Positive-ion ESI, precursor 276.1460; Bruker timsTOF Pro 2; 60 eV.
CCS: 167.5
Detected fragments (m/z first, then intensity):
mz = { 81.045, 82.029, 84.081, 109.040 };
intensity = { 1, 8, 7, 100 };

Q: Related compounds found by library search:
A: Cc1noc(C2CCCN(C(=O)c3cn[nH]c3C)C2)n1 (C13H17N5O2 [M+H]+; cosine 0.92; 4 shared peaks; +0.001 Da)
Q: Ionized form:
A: [M+H]+
Q: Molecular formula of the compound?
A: C13H17N5O2
Q: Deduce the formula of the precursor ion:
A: C13H18N5O2+
Q: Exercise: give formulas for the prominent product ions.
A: 109.040 C5H5N2O+, 84.081 C5H10N+, 82.029 C4H4NO+
Q: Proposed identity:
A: 5-methyl-N-[(1S,2R)-2-(1H-pyrazol-4-yloxy)cyclopentyl]-1H-pyrazole-4-carboxamide
Q: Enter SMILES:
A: c1n[nH]cc1OC1CCCC1NC(=O)c1cn[nH]c1C
